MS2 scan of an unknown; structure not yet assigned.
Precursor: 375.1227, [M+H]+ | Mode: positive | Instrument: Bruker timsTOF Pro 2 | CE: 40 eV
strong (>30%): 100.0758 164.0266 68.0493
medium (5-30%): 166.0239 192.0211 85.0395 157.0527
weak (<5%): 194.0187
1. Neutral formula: C18H19ClN4O3
2. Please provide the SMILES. o1c(C)nnc1C1CC(OC)CN1C(=O)Cc1c[nH]c2cc(Cl)ccc12
